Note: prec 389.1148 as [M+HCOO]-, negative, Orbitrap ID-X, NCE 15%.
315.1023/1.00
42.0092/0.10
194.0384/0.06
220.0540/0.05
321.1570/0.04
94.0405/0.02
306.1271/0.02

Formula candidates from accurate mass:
C14H16N8OS (-0.5 ppm), C17H20F3O2P (+3.8 ppm), C11H23ClFN4O3P (-4.2 ppm); 41 CHNOPSFCl formulas within 5 ppm
Which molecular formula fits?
C14H16N8OS
2D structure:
Cc1sc(-n2cnnn2)c(C(=O)NCCNc2ncccn2)c1C
